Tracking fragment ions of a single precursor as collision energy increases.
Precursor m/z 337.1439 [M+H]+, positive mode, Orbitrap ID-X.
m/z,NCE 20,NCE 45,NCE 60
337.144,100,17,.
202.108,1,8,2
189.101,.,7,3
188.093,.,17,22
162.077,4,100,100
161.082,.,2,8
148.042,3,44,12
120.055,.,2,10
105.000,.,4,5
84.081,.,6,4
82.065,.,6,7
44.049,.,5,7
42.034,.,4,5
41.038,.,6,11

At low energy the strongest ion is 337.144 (C14H21N6O2S+), but at high energy 162.077 (C7H8N5+) outgrows it.
FRAGMENTS: 188.093 C9H10N5+; 162.077 C7H8N5+; 148.042 C5H10NO2S+; 41.038 C3H5+
FORMULA: C14H20N6O2S
SMILES: Cc1cc(N2CC(CN(C)S(=O)(=O)C3CC3)C2)n2ncnc2n1
